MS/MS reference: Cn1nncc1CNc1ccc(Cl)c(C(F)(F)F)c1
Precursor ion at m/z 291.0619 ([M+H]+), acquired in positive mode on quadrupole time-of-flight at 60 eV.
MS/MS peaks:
strong (>30%): 84.0566 [C3H6N3+] 145.0265 [C7H4F3+] 160.9972 [C7H4ClF2+] 172.0376 [C8H5F3N+] 178.9875 [C7H3ClF3+] 179.9950 [C7H4ClF3+] 208.0140 [C8H6ClF3N+]
medium (5-30%): 96.0562 [C4H6N3+] 97.0637 [C4H7N3+] 138.0108 [C7H5ClN+] 139.0190 144.0188 [C7H3F3+] 147.9893 152.0315 [C8H4F2N+] 188.0078 [C8H5ClF2N+]
weak (<5%): 111.0006 [C6H4Cl+] 125.0205 [C7H3F2+] 126.0292 168.0013 [C8H4ClFN+] 173.0323
Ion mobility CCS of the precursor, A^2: 162.9
